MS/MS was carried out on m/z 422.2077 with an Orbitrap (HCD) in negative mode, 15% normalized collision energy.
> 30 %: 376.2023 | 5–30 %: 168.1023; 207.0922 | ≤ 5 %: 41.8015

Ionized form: [M+HCOO]-. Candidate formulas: C23H27N3O2 (-2.2 ppm), C16H27N9S (-4.0 ppm), C19H23N9 (+4.9 ppm); 22 CHNOPSFCl formulas within 5 ppm. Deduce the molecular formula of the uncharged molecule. C23H27N3O2. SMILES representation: O=C(NC1CCCCCC1CO)C(c1ccccc1)n1cnc2ccccc21.
